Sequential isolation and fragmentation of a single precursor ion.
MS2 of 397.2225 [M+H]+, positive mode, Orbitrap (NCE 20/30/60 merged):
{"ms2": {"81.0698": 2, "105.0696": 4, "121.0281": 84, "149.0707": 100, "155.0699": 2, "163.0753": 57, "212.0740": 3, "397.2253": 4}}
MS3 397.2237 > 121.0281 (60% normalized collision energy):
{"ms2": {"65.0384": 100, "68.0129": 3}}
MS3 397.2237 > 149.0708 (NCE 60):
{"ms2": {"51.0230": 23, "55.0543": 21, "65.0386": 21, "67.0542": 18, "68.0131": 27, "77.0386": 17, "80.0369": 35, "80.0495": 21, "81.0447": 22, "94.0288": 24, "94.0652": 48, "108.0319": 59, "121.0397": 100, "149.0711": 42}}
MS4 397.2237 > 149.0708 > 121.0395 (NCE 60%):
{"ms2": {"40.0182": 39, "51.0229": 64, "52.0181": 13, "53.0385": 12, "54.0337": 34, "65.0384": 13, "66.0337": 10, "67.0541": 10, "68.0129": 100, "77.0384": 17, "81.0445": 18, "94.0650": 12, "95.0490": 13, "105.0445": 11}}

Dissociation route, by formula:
C22H29N4O3+ -(C15H24N4O)-> C7H5O2+
C22H29N4O3+ -(C14H20N2O2)-> C8H9N2O+ -(C2H4)-> C6H5N2O+
{"formula": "C22H28N4O3", "smiles": "CC(C)Oc1ccc(C(=O)N2CCN(C(=O)c3cnn4c3CCCC4)CC2)cc1"}
